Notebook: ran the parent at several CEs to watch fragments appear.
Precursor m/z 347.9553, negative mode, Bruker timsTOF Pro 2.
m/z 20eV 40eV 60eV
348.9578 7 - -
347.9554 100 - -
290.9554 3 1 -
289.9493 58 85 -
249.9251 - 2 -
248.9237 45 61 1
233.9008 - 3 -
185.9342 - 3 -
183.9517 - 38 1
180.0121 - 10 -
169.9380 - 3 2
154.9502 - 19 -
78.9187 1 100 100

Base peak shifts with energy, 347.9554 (C11H11BrNO5S-) first, then 78.9187 (Br-) at the top of the ramp.
Q: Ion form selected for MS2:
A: [M-H-H2O]-
Q: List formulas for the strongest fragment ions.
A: 289.9493 C9H9BrNO3S-, 248.9237 C7H6BrO3S-, 183.9517 C7H5BrO-, 154.9502 C6H4Br-, 78.9187 Br-
Q: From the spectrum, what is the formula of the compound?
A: C11H14BrNO6S
Q: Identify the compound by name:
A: (2R)-2-(3-bromo-4-methoxybenzenesulfonamido)-4-hydroxybutanoic acid
Q: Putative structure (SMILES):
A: COc1ccc(S(=O)(=O)NC(CCO)C(=O)O)cc1Br
